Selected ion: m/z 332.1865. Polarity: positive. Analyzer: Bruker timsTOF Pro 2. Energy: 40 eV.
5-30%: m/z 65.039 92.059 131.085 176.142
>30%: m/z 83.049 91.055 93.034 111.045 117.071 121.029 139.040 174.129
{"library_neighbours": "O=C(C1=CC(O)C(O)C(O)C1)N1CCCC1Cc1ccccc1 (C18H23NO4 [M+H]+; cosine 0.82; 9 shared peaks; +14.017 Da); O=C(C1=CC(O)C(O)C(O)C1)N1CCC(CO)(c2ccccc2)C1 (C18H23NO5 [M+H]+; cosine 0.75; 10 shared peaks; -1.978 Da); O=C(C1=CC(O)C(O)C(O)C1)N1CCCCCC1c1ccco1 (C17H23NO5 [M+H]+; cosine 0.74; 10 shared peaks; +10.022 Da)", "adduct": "[M+H]+", "candidate_formulas": "C19H25NO4 (+2.6 ppm), C17H30FNS2 (-3.5 ppm), C17H22FN5O (-4.9 ppm), C14H23F2N5O2 (-8.3 ppm); 27 CHNOPSFCl formulas within 10 ppm", "formula": "C19H25NO4", "diagnostic_ions": "91.055 = benzyl/tropylium", "smiles": "O=C(C1=CC(O)C(O)C(O)C1)N1CCCCCC1c1ccccc1"}
